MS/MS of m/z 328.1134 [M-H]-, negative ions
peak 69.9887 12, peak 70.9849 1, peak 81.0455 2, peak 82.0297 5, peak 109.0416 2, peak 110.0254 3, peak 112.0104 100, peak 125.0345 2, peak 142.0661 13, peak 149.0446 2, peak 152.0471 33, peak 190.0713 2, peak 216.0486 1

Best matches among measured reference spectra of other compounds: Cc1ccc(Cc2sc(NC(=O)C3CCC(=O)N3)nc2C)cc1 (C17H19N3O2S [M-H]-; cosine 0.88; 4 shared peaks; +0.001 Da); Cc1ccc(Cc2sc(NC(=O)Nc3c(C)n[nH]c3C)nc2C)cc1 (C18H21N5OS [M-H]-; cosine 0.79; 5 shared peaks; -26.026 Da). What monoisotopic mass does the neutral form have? 329.1198. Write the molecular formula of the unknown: C17H19N3O2S. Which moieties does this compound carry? amide; lactam; benzene ring; thiazole. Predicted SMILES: Cc1cccc(Cc2sc(NC(=O)C3CCC(=O)N3)nc2C)c1. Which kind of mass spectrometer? Bruker timsTOF Pro 2. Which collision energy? 60 eV. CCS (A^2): 189.4.
